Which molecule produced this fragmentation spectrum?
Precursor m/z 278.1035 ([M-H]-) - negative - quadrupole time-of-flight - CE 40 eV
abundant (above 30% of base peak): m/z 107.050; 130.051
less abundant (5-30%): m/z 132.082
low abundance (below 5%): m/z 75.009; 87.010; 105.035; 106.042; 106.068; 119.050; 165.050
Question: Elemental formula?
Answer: C14H17NO5
Question: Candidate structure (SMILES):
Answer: Cc1ccc(OCC(=O)N2CCOC(C(=O)O)C2)cc1
